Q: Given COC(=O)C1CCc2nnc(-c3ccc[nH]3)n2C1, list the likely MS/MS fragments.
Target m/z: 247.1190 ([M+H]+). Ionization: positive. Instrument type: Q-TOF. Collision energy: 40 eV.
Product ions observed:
m/z:78.0346; intensity:13
m/z:80.0501; intensity:8
m/z:81.0450; intensity:11
m/z:92.0499; intensity:7
m/z:93.0453; intensity:49; annotation:C5H5N2+
m/z:95.0610; intensity:16
m/z:107.0485; intensity:6
m/z:108.0449; intensity:5
m/z:108.0559; intensity:16; annotation:C5H6N3+
m/z:119.0613; intensity:7
m/z:120.0564; intensity:9; annotation:C6H6N3+
m/z:147.0674; intensity:14; annotation:C7H7N4+
m/z:148.0758; intensity:12
m/z:161.0832; intensity:13; annotation:C8H9N4+
m/z:172.0748; intensity:7
m/z:173.0830; intensity:10; annotation:C9H9N4+
m/z:185.0826; intensity:11; annotation:C10H9N4+
m/z:187.0987; intensity:100; annotation:C10H11N4+
m/z:215.0932; intensity:22; annotation:C11H11N4O+
m/z:247.1192; intensity:40; annotation:C12H15N4O2+
Collision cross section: 152.5
